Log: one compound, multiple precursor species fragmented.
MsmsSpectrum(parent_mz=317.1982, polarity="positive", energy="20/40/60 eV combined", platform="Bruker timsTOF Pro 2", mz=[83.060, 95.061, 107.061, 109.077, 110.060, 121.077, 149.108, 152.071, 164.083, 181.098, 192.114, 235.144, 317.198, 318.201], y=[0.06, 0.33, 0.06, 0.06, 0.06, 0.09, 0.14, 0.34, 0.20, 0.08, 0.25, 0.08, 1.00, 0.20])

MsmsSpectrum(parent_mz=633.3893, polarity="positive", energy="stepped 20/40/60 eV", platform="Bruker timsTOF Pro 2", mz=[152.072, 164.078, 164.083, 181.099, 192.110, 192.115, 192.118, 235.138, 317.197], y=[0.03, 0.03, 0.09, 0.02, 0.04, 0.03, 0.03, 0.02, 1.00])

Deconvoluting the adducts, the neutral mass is 316.1909 from 317.1982 as [M+H]+, 316.1910 from 633.3893 as [2M+H]+.
1. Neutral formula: C17H24N4O2
2. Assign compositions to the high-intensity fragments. from the [2M+H]+ precursor, 317.197 C17H25N4O2+; 164.083 C8H10N3O+
3. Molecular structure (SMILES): Cc1n[nH]cc1C1CCN(C(=O)c2cc(C(C)(C)C)on2)CC1
4. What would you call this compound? 1-(5-tert-butyl-1,2-oxazole-3-carbonyl)-4-(3-methyl-1H-pyrazol-4-yl)piperidine
